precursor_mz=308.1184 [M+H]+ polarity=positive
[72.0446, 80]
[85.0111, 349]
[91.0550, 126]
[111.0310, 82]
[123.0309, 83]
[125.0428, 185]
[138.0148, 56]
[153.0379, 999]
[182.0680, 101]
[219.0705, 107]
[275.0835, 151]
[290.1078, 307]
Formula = C13H17N5O2S
Fragments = 290.1078 C13H16N5OS+, 153.0379 C8H9OS+, 85.0111 C4H5S+
Smiles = CNC(=O)Cn1cnc(NC(=O)c2ccc(C(C)C)s2)n1
Instrument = Bruker timsTOF Pro 2
Collision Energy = 40 eV
Ccs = 176.6
